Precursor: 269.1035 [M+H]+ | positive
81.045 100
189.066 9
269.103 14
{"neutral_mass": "268.0960", "candidate_formulas": "C14H12N4O2 (+0.7 ppm), C14H20OS2 (+2.5 ppm), C8H18Cl2N6 (-2.9 ppm), C11H13FN4O3 (-3.5 ppm), C9H13ClN8 (+3.9 ppm); 10 CHNOPSFCl formulas within 5 ppm", "formula": "C14H12N4O2", "precursor_ion": "C14H13N4O2+", "groups": "amide; benzene ring; imidazole", "smiles": "O=C(NCc1cnc[nH]1)c1cc(-c2ccccc2)no1", "instrument": "Orbitrap ID-X", "collision_energy": "20% (normalized)"}
